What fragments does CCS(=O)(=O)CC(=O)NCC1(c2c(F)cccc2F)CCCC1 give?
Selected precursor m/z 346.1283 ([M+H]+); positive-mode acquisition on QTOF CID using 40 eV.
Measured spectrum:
mz,intensity
81.0702,29
127.0361,999
133.0454,45
141.0517,67
153.0518,318
CCS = 174.6
